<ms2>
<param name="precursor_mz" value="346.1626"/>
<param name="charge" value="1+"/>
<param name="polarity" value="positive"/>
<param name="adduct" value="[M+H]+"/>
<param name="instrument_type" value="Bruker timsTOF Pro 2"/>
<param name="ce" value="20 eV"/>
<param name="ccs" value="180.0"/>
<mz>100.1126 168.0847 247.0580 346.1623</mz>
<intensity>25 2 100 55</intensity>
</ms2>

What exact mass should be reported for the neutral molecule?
345.1545
Looking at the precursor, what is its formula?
C15H28N3O2S2+
Peak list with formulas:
247.0580 C9H15N2O2S2+; 100.1126 C6H14N+
What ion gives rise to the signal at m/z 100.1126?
C6H14N+
Single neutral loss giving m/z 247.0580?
C6H13N
Give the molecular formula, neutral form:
C15H27N3O2S2
What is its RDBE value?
4
Which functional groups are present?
sulfonamide; piperidine; thiazole
What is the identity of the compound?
N-[2-(4-tert-butyl-1,3-thiazol-2-yl)ethyl]-3-methylpiperidine-1-sulfonamide
What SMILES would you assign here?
CC1CCCN(S(=O)(=O)NCCc2nc(C(C)(C)C)cs2)C1
